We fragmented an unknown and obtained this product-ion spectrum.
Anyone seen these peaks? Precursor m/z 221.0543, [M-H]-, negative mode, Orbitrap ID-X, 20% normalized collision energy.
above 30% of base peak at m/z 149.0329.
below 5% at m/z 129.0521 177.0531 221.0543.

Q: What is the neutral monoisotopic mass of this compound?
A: 222.0616
Q: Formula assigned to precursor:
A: C8H8F3N2O2-
Q: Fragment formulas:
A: 149.0329 C5H4F3N2-
Q: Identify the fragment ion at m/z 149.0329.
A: C5H4F3N2-
Q: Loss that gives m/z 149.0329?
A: C3H4O2
Q: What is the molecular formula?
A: C8H9F3N2O2
Q: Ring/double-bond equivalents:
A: 4
Q: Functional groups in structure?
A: carboxylic acid, pyrazole, trifluoromethyl
Q: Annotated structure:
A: Cc1cc(C(F)(F)F)nn1CCC(=O)O
